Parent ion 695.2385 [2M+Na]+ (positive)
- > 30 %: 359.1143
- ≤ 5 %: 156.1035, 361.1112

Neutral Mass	336.1241
Formula	C17H21ClN2O3
Precursor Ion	C34H42Cl2N4NaO6+
Smiles	COC1CCCCN(CC(=O)N2Cc3ccc(Cl)cc3C2)C1=O
Instrument	Bruker timsTOF Pro 2
Collision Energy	60 eV
Ccs	257.4
